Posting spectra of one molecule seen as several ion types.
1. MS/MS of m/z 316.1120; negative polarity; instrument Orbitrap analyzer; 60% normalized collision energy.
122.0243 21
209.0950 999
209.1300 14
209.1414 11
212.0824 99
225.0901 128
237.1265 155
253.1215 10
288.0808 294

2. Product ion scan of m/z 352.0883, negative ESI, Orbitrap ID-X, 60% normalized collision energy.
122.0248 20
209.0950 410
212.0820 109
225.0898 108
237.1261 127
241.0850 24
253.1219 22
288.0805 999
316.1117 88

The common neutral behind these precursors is 317.1193 from 316.1120 as [M-H]-, 317.1189 from 352.0883 as [M+Cl]-.
Deduce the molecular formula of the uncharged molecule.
C16H19N3O2S
Major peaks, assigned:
from the [M+Cl]- precursor, 316.1117 C16H18N3O2S-, 288.0805 C14H14N3O2S-, 237.1261 C15H15N3-, 209.0950 C13H11N3-
Any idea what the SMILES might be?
Cc1nc(Nc2ccc(S(C)(=O)=O)cc2)cc(C2CCC2)n1
